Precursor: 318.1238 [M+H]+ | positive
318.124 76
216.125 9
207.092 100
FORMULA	C19H15N3O2
SMILES	O=C(NC(c1ccccc1)c1nc2ccccc2[nH]1)c1ccco1
INSTRUMENT	Orbitrap ID-X
COLLISION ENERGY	NCE 20%
